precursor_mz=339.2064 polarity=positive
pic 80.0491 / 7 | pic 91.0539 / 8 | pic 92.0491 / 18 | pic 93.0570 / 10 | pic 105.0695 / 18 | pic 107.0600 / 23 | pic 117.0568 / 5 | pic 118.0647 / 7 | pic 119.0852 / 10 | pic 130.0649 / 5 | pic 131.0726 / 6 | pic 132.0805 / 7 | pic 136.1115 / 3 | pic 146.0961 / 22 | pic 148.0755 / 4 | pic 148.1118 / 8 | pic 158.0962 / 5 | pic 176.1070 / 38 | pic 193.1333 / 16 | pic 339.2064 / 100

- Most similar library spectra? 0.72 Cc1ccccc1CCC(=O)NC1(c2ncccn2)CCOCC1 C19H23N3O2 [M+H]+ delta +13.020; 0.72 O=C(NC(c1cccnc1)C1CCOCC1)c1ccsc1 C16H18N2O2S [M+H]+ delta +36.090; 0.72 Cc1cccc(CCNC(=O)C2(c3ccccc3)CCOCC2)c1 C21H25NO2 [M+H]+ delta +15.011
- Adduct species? [M+H]+
- Give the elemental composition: C21H26N2O2
- Note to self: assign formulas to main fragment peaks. 176.1070 C11H14NO+; 146.0961 C10H12N+; 107.0600 C6H7N2+
- Top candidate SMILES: C(Cc1ccccc1C)C(=O)NC(c1cccnc1)C1CCOCC1
- Which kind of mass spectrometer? Orbitrap ID-X
- Collision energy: NCE 20/45/60 merged
